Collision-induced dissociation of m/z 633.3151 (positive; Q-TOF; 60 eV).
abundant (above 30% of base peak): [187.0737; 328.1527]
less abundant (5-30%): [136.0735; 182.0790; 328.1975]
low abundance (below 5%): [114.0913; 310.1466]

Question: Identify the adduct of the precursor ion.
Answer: [2M+Na]+
Question: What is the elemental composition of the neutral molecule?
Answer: C17H23NO4
Question: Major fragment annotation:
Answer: 328.1527 C17H23NNaO4+, 182.0790 C7H13NNaO3+, 136.0735 C6H11NNaO+
Question: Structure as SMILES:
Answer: Cc1ccc(C)c(CC(=O)N(CC(=O)O)C2CCOCC2)c1
